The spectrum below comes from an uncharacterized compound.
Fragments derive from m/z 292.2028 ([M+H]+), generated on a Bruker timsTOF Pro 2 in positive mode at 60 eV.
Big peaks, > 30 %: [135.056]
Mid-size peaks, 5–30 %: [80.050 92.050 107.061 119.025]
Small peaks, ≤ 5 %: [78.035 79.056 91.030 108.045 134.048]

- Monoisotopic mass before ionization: 291.1947
- Give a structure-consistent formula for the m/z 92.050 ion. C6H6N+
- What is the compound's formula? C16H25N3O2
- What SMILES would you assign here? CCCN(CC1CCCCO1)C(=O)Nc1cncc(C)c1
